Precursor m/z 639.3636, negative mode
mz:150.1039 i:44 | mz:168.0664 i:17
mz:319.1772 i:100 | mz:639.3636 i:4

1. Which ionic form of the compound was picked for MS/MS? [2M-H]-
2. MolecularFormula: C16H24N4O3
3. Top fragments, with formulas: 319.1772 C16H23N4O3-, 168.0664 C8H10NO3-, 150.1039 C8H12N3-
4. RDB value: 7
5. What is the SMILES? CC(C)(C)c1ncc(NC(=O)NC2CCC(C(=O)O)CC2)cn1
6. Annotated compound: 4-{[(2-tert-butylpyrimidin-5-yl)carbamoyl]amino}cyclohexane-1-carboxylic acid
7. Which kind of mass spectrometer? Bruker timsTOF Pro 2
8. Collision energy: 20/40/60 eV combined
9. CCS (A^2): 274.1
